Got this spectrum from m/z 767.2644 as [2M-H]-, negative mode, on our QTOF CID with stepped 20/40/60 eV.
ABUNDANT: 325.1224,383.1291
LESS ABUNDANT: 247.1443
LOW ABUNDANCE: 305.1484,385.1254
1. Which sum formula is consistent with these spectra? C17H24N2O6S
2. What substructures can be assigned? carboxylic acid, amide, sulfonamide, benzene ring, piperidine
3. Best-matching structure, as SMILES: O=C(O)COc1cccc(C(=O)N2CCCC(CN(C)S(C)(=O)=O)C2)c1
